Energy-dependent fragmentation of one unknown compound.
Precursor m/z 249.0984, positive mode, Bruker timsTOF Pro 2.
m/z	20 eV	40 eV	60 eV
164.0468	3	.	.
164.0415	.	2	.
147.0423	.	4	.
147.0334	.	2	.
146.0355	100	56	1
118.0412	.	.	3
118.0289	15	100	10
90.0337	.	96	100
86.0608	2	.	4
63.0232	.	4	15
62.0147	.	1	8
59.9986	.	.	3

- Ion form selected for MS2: [M+H]+
- Which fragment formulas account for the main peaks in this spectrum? 146.0355 C7H4N3O+
- What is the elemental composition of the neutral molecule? C11H12N4O3
- Predicted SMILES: O=C(O)CCCNC(=O)c1ccc2[nH]nnc2c1
- Compound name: 4-[(1H-1,2,3-benzotriazol-5-yl)formamido]butanoic acid
